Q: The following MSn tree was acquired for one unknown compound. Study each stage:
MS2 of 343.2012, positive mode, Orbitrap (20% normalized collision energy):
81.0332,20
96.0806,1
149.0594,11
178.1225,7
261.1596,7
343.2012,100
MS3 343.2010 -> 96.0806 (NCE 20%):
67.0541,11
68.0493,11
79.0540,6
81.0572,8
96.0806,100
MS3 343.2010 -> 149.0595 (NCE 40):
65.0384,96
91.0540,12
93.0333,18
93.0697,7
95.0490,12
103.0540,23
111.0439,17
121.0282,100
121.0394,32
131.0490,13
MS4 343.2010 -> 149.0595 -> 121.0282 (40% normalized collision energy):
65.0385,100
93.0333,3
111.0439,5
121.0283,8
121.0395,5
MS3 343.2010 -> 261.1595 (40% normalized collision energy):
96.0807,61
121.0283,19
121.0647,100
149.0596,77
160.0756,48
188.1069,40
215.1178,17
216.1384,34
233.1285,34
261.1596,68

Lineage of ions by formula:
C20H27N2O3+ -(C14H17NO3)-> C6H10N+
C20H27N2O3+ -(C11H18N2O)-> C9H9O2+ -(C2H4)-> C7H5O2+
C20H27N2O3+ -(C5H6O)-> C15H21N2O2+
adduct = [M+H]+
formula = C20H26N2O3
smiles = CCOc1ccccc1C(=O)NCC1CCN(Cc2ccco2)CC1
